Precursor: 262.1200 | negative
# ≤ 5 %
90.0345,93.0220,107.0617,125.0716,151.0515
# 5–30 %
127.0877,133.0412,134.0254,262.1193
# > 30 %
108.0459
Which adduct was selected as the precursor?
[M-H]-
Formulas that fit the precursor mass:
C13H17N3O3 (+1.1 ppm), C7H18N7O2P (+5.0 ppm), C12H22ClNO3 (-5.9 ppm), C13H20ClF2N (+7.8 ppm), C11H14FN7 (-8.3 ppm); 11 CHNOPSFCl formulas within 10 ppm
Identify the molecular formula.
C13H17N3O3
Calculated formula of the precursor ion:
C13H16N3O3-
Assign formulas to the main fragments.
134.0254 C7H4NO2-; 133.0412 C7H5N2O-; 127.0877 C6H11N2O-; 108.0459 C6H6NO-
Predicted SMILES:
Cc1ccnc(O)c1C(=O)NC1CCNC(=O)CC1
MS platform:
Bruker timsTOF Pro 2
Collision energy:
40 eV
Collision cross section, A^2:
162.0
